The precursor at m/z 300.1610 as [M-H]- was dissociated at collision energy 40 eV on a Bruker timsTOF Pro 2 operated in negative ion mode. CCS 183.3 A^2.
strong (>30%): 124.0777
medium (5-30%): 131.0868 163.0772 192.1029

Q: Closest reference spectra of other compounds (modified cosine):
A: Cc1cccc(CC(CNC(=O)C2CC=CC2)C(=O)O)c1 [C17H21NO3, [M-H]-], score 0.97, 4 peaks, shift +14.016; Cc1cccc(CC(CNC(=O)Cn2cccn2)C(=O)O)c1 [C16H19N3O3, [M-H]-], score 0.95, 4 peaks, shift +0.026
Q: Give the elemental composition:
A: C18H23NO3
Q: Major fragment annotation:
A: 192.1029 C11H14NO2-; 163.0772 C10H11O2-; 131.0868 C10H11-; 124.0777 C7H10NO-
Q: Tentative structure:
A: Cc1cccc(CC(CNC(=O)CC2C=CCC2)C(=O)O)c1
